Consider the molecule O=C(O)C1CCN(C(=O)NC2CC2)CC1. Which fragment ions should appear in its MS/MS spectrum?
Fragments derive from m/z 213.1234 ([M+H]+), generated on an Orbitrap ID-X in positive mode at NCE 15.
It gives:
58.0649	26
84.0805	8
110.0598	4
112.0754	9
128.0703	24
156.0652	100
213.1234	5
